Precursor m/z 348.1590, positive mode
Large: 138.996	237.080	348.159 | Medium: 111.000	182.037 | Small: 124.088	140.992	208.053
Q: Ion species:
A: [M+H]+
Q: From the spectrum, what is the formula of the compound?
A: C17H22ClN5O
Q: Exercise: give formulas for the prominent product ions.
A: 237.080 C12H14ClN2O+; 138.996 C7H4ClO+; 111.000 C6H4Cl+
Q: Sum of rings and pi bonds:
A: 9
Q: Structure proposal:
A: CCn1c(C)nnc1CN1CCN(C(=O)c2ccc(Cl)cc2)CC1
Q: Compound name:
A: 1-(4-chlorobenzoyl)-4-[(4-ethyl-5-methyl-4H-1,2,4-triazol-3-yl)methyl]piperazine
Q: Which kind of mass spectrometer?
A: Bruker timsTOF Pro 2
Q: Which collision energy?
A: stepped 20/40/60 eV
Q: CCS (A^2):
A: 184.3
